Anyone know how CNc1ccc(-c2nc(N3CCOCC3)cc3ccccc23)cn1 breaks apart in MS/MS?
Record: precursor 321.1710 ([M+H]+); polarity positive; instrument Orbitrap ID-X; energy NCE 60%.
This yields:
205.0757 (6, C14H9N2+), 206.0834 (11, C14H10N2+), 220.0868 (35, C14H10N3+), 221.0947 (46, C14H11N3+), 222.1023 (7, C14H12N3+), 223.1107 (9), 232.0871 (8, C15H10N3+), 234.1024 (28, C15H12N3+), 247.0979 (15, C15H11N4+), 248.1180 (45, C16H14N3+), 249.1138 (41, C15H13N4+), 261.1133 (81, C16H13N4+), 263.1294 (20, C16H15N4+), 275.1293 (100, C17H15N4+), 277.1447 (11, C17H17N4+), 305.1393 (9, C18H17N4O+), 321.1714 (26, C19H21N4O+)
